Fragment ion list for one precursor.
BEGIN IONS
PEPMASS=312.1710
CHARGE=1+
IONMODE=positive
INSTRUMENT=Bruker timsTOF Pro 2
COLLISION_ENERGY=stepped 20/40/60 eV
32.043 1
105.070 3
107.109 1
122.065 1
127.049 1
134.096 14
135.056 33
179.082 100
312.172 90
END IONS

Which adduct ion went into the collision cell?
[M+H]+
m/z 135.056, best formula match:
C7H7N2O+
Mass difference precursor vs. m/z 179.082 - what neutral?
C9H11N
Determine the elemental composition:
C18H21N3O2
Which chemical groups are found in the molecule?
amide; benzene ring; pyrazole
State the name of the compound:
rac-2-[(5R,7S)-5,7-dimethyl-1H,4H,5H,7H-pyrano[3,4-c]pyrazole-3-carbonyl]-1,2,3,4-tetrahydroisoquinoline
What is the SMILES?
CC1Cc2c(C(=O)N3CCc4ccccc4C3)n[nH]c2C(C)O1
